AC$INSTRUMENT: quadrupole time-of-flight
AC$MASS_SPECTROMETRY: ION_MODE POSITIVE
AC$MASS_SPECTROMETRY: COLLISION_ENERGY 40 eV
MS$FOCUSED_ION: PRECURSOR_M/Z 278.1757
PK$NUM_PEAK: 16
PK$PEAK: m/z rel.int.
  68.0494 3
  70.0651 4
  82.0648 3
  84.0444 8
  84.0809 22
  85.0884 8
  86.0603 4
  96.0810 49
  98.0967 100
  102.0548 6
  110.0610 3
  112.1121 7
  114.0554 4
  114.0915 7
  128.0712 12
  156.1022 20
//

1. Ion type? [M+H]+
2. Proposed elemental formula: C16H23NO3
3. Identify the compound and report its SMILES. Cc1cccc(C)c1OC1CCN(CCC(=O)O)CC1
